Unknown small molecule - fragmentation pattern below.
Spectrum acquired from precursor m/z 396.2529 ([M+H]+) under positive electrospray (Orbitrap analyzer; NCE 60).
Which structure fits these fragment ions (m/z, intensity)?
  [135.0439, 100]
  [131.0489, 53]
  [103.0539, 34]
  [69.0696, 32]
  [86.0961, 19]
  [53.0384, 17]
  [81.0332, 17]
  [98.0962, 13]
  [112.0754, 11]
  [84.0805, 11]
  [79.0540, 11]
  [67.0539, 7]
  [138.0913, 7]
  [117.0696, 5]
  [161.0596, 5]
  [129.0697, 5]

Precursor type [M+H]+; M(neutral) = 396.2529 - 1.0073 = 395.2456 Da.
Neutral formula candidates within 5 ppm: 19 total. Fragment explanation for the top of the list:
C25H33NO3 -1.1 ppm, 100%
C20H34ClN5O +1.1 ppm, 100%
C19H34N5O2P +1.5 ppm, 100%
C18H30FN7O2 +2.8 ppm, 100%
Result: C25H33NO3 (-1.1 ppm, RDBE 10). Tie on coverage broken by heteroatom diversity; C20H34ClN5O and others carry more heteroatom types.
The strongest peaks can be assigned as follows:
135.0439 C8H7O2+, loss of C17H27NO
131.0489 C9H7O+, loss of C16H27NO2
103.0539 C8H7+, loss of C17H27NO3
86.0961 C5H12N+, loss of C20H22O3
81.0332 C5H5O+, loss of C20H29NO2
69.0696 C5H9+, loss of C20H25NO3
53.0384 C4H5+, loss of C21H29NO3
Substructure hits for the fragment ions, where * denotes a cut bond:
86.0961 *N1CCCCC1
81.0332 *C=CC=CC(*)=O
The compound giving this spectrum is Piperchabamide c, C25H33NO3, SMILES O=C(C=CC=CCCCCCCC=Cc1ccc2c(c1)OCO2)N1CCCCC1.
Biosynthetic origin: Alkaloids / Lysine alkaloids
